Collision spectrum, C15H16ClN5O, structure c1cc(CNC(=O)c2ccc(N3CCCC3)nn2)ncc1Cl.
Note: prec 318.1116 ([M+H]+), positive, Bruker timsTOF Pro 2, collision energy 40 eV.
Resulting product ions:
(176.0821, 100)
(148.0770, 99)
(120.0813, 95)
(131.0608, 25)
(126.0109, 24)
(121.0795, 17)
(104.0498, 10)
(77.0390, 9)
(81.0454, 8)
(91.0547, 6)
(94.0655, 6)
(92.0497, 6)
(119.0622, 5)
(78.0341, 4)
(108.0564, 4)
(118.0654, 3)
Ion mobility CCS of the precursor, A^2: 178.5
